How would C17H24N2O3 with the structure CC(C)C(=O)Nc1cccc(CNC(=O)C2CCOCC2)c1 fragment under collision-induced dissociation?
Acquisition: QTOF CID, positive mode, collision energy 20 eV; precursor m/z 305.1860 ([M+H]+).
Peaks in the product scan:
strong (>30%): 176.108
medium (5-30%): 193.134 235.145 305.187
weak (<5%): 85.066 106.066
